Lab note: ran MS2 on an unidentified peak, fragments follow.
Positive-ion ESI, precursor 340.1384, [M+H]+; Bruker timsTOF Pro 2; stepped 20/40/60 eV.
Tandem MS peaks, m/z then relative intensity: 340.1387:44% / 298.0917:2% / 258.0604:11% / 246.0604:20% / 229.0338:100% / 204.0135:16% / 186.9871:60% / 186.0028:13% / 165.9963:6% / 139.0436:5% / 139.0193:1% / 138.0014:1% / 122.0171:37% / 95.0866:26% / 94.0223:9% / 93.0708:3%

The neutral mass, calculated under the [M+H]+ assumption, is 340.1384 - 1.0073 = 339.1311 Da.
Candidates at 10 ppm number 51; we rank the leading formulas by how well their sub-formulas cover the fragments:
C10H22FN7OS2 0.0 ppm, 100%
C17H20ClF2N3 -0.8 ppm, 100%
C17H22FNO3S +2.0 ppm, 100%
C14H20F3NO5 +5.2 ppm, 100%
Fragment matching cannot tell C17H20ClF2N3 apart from C17H22FNO3S; the correct formula is C17H22FNO3S (+2.0 ppm, RDBE 7).
How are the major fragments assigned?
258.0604 C11H13FNO3S+, loss of C6H10
246.0604 C10H13FNO3S+, loss of C7H10
229.0338 C10H10FO3S+, loss of C7H13N
204.0135 C7H7FNO3S+, loss of C10H16
186.9871 C7H4FO3S+, loss of C10H19N
186.0028 C7H5FNO2S+, loss of C10H18O
122.0171 C7H3FO+, loss of C10H20NO2S
95.0866 C7H11+, loss of C10H12FNO3S
94.0223 C6H3F+, loss of C11H20NO3S
Answer: C17H22FNO3S, CC(C)S(=O)(=O)c1ccc(F)c(C(=O)NCC2CC=CCC2)c1
Caveat: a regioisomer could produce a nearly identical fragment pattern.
